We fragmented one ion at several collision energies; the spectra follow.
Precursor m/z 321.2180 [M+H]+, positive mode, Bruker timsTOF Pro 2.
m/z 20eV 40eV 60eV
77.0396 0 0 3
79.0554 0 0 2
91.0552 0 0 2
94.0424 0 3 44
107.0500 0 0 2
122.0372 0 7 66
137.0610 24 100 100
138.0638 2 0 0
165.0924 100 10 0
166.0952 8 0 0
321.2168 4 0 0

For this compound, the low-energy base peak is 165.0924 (C10H13O2+) and the high-energy base peak is 137.0610 (C8H9O2+).
- Annotated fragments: 165.0924 C10H13O2+, 137.0610 C8H9O2+, 122.0372 C7H6O2+, 94.0424 C6H6O+
- What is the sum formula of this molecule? C18H28N2O3
- Write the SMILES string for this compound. CCOc1ccc(CNCC2CN(C3CC3)CCO2)cc1OC
